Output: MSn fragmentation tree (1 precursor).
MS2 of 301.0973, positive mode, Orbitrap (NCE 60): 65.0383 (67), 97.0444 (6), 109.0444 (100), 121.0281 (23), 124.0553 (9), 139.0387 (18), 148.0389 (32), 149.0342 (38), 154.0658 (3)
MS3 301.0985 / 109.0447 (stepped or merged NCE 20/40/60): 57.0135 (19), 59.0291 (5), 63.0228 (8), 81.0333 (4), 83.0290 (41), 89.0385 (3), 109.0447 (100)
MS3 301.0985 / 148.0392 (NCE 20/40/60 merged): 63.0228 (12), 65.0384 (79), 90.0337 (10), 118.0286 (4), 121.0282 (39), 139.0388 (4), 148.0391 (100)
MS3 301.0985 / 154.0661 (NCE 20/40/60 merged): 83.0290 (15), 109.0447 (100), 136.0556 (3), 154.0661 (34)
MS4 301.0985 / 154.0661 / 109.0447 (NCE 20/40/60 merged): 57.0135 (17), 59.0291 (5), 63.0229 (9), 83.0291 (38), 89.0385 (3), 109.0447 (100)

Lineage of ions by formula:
C16H14FN2O3+, minus C9H8N2O3 gives C7H6F+
C16H14FN2O3+, minus C8H8FNO gives C8H6NO2+
C16H14FN2O3+, minus C8H5NO2 gives C8H9FNO+, minus CH3NO gives C7H6F+
Which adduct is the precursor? [M+H]+
Molecular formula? C16H13FN2O3
SMILES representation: O=C(Cc1ccc(F)cc1)NN=Cc1ccc2c(c1)OCO2
